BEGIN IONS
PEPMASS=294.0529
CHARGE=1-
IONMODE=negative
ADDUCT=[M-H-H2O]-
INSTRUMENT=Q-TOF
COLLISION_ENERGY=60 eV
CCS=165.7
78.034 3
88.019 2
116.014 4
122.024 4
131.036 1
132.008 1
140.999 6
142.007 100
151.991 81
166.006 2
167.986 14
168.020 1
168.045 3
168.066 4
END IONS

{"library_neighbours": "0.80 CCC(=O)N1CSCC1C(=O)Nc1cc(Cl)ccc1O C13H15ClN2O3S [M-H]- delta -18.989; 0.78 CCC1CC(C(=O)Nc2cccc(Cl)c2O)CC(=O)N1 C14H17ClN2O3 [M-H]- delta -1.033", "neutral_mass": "313.0717", "formula": "C14H16ClNO5", "smiles": "O=C(O)CC1(C(=O)Nc2cccc(Cl)c2O)CCOCC1"}
